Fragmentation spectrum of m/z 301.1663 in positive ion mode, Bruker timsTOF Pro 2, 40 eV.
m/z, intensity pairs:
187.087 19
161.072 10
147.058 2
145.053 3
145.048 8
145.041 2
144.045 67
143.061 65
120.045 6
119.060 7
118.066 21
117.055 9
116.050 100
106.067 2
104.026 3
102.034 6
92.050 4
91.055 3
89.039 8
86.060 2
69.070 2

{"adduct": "[M+H]+", "neutral_mass": "300.1586", "precursor_ion": "C16H21N4O2+", "formula": "C16H20N4O2", "groups": "amide, benzene ring", "smiles": "O=C(NCCOC1CCCC1)c1ccccc1-n1ccnn1"}
